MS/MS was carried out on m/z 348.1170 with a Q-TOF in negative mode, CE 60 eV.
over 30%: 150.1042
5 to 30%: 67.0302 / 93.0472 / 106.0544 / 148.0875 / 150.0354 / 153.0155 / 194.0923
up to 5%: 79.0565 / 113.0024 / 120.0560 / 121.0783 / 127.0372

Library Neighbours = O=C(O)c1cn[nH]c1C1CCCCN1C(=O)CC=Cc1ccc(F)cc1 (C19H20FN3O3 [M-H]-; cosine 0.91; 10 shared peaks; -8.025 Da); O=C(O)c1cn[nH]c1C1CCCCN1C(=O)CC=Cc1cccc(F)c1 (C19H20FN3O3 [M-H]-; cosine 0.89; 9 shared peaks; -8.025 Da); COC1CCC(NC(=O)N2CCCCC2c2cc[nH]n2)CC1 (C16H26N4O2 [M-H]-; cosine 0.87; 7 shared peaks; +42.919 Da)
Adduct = [M-H]-
Formula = C17H17F2N3O3
Smiles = O=C(O)c1cn[nH]c1C1CCCCN1C(=O)Cc1ccc(F)cc1F
